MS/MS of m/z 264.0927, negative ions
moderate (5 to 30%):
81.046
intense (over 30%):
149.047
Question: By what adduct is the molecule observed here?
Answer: [M-H]-
Question: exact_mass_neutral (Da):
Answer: 265.0997
Question: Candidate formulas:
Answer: C11H15N5OS (+0.9 ppm), C8H16FN5O2S (-3.4 ppm), C8H13F2N5O3 (+5.0 ppm), C10H20ClN3OS (-6.0 ppm); 16 CHNOPSFCl formulas within 10 ppm
Question: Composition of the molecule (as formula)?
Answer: C11H15N5OS
Question: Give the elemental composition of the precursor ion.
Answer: C11H14N5OS-
Question: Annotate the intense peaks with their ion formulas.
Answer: 81.046 C4H5N2-
Question: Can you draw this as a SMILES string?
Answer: C(C)(C)Cc1nnc(NC(=O)c2ccnn2C)s1
Question: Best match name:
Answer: 1-methyl-N-[5-(2-methylpropyl)-1,3,4-thiadiazol-2-yl]-1H-pyrazole-5-carboxamide
Question: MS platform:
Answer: Bruker timsTOF Pro 2
Question: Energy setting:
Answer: 40 eV
Question: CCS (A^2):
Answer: 164.2
